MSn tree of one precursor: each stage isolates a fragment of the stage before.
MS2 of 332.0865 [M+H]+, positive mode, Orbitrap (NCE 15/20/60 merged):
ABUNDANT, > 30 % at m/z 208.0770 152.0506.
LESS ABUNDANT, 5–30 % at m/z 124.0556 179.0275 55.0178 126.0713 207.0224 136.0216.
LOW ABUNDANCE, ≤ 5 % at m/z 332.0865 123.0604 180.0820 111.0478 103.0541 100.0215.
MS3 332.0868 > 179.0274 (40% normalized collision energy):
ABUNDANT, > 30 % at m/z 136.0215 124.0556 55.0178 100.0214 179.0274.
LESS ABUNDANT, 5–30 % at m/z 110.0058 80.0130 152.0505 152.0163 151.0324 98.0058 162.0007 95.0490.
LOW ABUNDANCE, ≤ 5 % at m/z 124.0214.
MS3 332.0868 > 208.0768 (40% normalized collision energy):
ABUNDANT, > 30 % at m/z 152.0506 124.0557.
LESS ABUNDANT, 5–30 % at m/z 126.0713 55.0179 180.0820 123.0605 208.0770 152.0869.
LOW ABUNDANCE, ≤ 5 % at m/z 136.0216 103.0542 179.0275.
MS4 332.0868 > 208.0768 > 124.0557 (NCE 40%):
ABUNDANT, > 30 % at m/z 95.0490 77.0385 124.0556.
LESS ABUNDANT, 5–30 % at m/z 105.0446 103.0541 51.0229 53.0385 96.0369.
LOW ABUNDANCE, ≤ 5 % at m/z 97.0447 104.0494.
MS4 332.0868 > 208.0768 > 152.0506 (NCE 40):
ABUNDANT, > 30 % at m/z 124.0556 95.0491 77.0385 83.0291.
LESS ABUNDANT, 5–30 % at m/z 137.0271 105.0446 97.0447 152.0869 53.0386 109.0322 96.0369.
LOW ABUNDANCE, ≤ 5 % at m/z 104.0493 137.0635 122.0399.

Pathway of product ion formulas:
C16H15FN3O2S+ -(C8H8FNO)-> C8H7N2OS+
Formula: C16H14FN3O2S
Smiles: CN(C(=O)CCc1nc(-c2cccs2)no1)c1ccccc1F
